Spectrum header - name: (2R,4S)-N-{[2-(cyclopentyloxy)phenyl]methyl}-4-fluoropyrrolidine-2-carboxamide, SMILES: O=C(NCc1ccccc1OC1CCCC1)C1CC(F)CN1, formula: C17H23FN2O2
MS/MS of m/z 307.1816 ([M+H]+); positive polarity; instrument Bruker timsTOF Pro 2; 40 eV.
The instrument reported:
below 5%: 68.051 [C4H6N+]
5-30%: 77.039,79.055,88.057 [C4H7FN+],133.078 [C5H10FN2O+]
above 30% of base peak: 107.050 [C7H7O+]
Ion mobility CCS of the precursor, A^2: 178.1
